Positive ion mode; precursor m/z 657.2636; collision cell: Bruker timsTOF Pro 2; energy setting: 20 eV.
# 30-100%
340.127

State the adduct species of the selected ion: [2M+Na]+
Determine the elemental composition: C16H19N3O4
Which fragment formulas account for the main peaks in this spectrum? 340.127 C16H19N3NaO4+
How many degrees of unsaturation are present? 9
